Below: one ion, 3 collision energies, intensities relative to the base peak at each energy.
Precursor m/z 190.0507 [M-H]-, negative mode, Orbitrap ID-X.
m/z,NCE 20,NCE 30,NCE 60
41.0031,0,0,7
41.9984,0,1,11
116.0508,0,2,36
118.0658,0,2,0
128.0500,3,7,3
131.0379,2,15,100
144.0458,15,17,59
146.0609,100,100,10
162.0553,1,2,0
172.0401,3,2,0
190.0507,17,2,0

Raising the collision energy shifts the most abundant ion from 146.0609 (C9H8NO-) to 131.0379 (C8H5NO-).
1. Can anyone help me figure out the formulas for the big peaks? 146.0609 C9H8NO-, 144.0458 C9H6NO-, 131.0379 C8H5NO-, 116.0508 C8H6N-, 41.9984 CNO-
2. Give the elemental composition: C10H9NO3
3. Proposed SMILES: O=C(O)CC1C(=O)Nc2ccccc21
4. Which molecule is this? Oxindole-3-acetic acid
